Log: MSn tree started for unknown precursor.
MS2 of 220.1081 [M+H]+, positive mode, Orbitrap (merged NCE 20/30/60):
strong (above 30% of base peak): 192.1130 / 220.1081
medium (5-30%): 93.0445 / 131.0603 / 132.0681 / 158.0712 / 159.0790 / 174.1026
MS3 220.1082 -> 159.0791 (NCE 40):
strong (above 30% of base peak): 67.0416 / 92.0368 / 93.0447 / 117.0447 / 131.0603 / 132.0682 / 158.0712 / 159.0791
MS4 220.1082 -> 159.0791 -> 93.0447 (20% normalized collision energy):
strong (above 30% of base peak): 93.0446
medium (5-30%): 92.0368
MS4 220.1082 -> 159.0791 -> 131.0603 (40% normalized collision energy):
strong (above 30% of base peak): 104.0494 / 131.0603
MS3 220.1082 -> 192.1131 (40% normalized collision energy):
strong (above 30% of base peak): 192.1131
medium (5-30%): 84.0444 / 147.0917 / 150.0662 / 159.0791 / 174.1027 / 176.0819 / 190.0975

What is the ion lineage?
C11H14N3O2+ -(C2H5O2)-> C9H9N3+ -(CH2N)-> C8H7N2+
C11H14N3O2+ -(CO)-> C10H14N3O+
formula: C11H13N3O2
smiles: Cc1cc(C(=O)O)nc2c(C(C)C)cnn12
